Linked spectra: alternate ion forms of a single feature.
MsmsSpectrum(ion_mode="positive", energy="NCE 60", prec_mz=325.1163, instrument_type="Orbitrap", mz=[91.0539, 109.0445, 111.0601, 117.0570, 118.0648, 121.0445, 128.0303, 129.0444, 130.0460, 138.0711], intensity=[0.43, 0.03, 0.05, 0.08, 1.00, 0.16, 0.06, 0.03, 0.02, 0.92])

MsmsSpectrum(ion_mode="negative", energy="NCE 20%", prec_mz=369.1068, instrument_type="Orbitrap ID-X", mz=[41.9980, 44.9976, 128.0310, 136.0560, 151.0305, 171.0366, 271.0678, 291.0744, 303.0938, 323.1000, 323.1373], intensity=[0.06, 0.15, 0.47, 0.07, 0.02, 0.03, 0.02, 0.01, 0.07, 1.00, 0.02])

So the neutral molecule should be 324.1090 from 325.1163 as [M+H]+; 324.1086 from 369.1068 as [M+HCOO]-.
Composition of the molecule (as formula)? C16H15F3N2O2. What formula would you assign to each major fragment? from the [M+H]+ precursor, 138.0711 C8H9FN+, 121.0445 C8H6F+, 118.0648 C8H8N+, 117.0570 C8H7N+, 91.0539 C7H7+. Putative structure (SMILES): COC(CNC(=O)Nc1c(F)cccc1F)c1cccc(F)c1.
